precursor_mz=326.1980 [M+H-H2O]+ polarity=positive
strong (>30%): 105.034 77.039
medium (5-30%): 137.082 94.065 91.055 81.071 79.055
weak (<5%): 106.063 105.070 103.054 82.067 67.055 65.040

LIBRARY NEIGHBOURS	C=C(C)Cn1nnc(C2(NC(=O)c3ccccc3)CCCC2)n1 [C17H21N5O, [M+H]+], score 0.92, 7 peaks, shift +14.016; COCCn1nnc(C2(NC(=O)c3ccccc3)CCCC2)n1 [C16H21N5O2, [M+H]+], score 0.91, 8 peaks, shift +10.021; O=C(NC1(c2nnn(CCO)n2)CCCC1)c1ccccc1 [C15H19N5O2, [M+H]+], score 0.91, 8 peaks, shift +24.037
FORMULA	C18H25N5O2
SMILES	CC(C)(O)CCn1nnc(C2(NC(=O)c3ccccc3)CCCC2)n1
INSTRUMENT	Bruker timsTOF Pro 2
COLLISION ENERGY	60 eV
CCS	180.2
